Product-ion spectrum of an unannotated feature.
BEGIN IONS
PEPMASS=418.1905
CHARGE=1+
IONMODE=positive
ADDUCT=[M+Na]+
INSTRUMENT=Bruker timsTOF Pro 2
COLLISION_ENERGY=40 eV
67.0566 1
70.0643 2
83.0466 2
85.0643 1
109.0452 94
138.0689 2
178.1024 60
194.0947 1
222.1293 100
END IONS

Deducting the [M+Na]+ adduct from the precursor gives 418.1905 - 22.9892 = 395.2013 Da.
66 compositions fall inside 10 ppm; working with C23H26FN3O2 (+0.9 ppm; RDBE 12).
Assign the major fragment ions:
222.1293 C13H17FNO+, loss of C10H9N2NaO
178.1024 C11H13FN+, loss of C12H13N2NaO2
109.0452 C7H6F+, loss of C16H20N3NaO2; fluorobenzyl
Observed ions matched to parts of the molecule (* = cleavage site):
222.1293 *CN(Cc1ccc(F)cc1)C1CCOCC1
109.0452 *Cc1ccc(F)cc1
Identified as N-[(4-fluorophenyl)methyl]-N-({3-[(2-methylphenyl)methyl]-1,2,4-oxadiazol-5-yl}methyl)oxan-4-amine (C23H26FN3O2); SMILES: Cc1ccccc1Cc1noc(CN(Cc2ccc(F)cc2)C2CCOCC2)n1
